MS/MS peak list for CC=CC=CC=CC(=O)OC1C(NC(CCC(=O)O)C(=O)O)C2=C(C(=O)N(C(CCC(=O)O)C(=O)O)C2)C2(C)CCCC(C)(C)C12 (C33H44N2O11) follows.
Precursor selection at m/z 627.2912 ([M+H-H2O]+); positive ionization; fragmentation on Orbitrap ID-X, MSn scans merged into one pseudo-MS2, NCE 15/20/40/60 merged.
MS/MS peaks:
91.0542 60 C7H7+
93.0699 82 C7H9+
121.0648 187 C8H9O+
143.0856 61 C11H11+
157.1013 52 C12H13+
171.0807 51 C12H11O+
185.1328 103 C14H17+
187.1484 160 C14H19+
212.1074 57
213.1277 225 C15H17O+
268.1698 221
314.1755 144 C19H24NO3+
342.1702 78 C20H24NO4+
360.1807 999 C20H26NO5+
489.2233 67 C25H33N2O8+
498.2489 132 C28H36NO7+
